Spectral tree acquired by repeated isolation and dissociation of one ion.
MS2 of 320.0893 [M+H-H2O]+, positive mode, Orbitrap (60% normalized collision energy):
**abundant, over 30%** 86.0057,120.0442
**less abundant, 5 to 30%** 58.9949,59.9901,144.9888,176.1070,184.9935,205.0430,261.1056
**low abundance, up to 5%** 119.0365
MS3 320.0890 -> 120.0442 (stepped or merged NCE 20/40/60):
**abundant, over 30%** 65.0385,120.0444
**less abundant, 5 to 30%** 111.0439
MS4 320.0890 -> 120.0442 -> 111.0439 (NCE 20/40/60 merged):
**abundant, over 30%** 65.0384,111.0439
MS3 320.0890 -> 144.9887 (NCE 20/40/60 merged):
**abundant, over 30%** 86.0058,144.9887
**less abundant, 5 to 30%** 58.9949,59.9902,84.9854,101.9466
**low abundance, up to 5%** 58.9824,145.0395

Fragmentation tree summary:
C15H18N3OS2+ -(C8H12N2S2)-> C7H6NO+
C15H18N3OS2+ -(C11H13NO)-> C4H5N2S2+
Which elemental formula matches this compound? C15H19N3O2S2
State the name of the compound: N-(3-butoxybenzoyl)-N'-(4,5-dihydro-1,3-thiazol-2-yl)thiourea
Output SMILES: CCCCOc1cccc(C(=O)NC(=S)NC2=NCCS2)c1
